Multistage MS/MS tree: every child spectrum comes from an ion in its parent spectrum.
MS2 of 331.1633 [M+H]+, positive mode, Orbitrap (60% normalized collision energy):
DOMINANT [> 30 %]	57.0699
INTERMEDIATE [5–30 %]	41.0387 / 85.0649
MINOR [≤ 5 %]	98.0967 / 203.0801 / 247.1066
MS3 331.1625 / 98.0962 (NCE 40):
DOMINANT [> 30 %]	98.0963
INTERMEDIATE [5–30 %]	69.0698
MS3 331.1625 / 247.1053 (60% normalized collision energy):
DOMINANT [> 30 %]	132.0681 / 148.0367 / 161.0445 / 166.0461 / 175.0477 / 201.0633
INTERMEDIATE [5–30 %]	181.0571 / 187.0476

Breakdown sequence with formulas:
C16H22F3N2O2+, minus C5H8O gives C11H14F3N2O+
Formula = C16H21F3N2O2
Smiles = C1COCCN1c1ccc(C(F)(F)F)cc1NC(=O)CC(C)C
Name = 3-methyl-N-[2-morpholin-4-yl-5-(trifluoromethyl)phenyl]butanamide
